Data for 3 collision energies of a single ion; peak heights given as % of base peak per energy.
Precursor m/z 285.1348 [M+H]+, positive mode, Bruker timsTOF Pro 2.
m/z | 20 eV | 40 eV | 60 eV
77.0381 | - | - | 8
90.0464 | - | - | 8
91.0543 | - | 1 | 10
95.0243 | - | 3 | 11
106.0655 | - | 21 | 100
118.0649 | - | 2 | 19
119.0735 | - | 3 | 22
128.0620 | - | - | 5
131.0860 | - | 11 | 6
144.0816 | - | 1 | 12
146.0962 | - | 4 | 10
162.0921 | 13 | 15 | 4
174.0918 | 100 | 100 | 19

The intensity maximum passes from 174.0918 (C11H12NO+) at low energy to 106.0655 (C7H8N+) at high energy.
Identify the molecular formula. C15H16N4O2
Resolved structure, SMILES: O=C(NCc1ccc(N2CCCC2=O)cc1)c1cc[nH]n1
Can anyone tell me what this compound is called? N-{[4-(2-oxopyrrolidin-1-yl)phenyl]methyl}-1H-pyrazole-3-carboxamide
